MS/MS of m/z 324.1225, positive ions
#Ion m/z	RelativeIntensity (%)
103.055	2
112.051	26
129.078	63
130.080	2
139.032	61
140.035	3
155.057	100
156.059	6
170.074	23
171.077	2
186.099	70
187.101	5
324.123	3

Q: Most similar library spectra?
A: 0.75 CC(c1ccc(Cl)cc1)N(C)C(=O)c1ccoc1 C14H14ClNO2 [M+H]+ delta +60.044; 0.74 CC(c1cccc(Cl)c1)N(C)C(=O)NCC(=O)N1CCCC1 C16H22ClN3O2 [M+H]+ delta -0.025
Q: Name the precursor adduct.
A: [M+H]+
Q: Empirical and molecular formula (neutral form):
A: C14H18ClN5O2
Q: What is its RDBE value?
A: 8
Q: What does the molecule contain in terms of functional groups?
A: urea; benzene ring; aryl chloride
Q: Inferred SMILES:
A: CC(c1cccc(Cl)c1)N(C)C(=O)NCc1n[nH]c(=O)n1C
Q: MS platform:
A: Bruker timsTOF Pro 2
Q: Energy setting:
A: 20 eV
Q: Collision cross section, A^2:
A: 175.7
